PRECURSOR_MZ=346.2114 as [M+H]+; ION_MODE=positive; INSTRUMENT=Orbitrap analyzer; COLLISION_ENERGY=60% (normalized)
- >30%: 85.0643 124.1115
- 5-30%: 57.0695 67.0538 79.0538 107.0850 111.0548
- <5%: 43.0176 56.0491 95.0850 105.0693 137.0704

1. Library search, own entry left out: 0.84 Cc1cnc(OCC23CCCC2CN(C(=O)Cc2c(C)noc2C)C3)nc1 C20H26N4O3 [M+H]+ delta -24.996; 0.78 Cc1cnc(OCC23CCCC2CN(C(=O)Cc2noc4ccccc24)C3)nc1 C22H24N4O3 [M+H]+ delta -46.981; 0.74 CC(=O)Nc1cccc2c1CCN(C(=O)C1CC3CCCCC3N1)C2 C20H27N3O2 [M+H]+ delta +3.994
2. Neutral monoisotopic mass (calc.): 345.2052
3. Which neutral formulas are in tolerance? C19H30ClF2N (+1.9 ppm), C19H27N3O3 (-3.2 ppm), C11H29ClFN7O2 (-4.1 ppm); 14 CHNOPSFCl formulas within 5 ppm
4. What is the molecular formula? C19H27N3O3
5. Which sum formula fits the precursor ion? C19H28N3O3+
6. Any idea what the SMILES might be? n1cc(C)cnc1OCC12CCCC1CN(C(=O)C1CCCCO1)C2
